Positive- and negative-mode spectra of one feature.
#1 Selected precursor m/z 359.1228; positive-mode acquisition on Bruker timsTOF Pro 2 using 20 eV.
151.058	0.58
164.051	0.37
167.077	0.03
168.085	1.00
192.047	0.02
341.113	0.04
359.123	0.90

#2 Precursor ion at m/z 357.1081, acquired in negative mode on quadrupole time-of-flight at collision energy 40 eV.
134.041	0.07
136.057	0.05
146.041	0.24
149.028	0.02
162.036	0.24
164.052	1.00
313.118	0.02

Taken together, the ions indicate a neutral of 358.1155 from 359.1228 as [M+H]+, 358.1154 from 357.1081 as [M-H]-.
1. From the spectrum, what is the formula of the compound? C19H19FN2O2S
2. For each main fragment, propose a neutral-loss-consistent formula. from the [M+H]+ precursor, 341.113 C19H18FN2OS+; 164.051 C9H7FNO+
3. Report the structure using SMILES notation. Cc1c(NC(=O)C2CC(=O)Nc3cc(F)ccc32)sc2c1CCCC2
4. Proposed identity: 7-fluoro-N-(3-methyl-4,5,6,7-tetrahydro-1-benzothiophen-2-yl)-2-oxo-1,2,3,4-tetrahydroquinoline-4-carboxamide
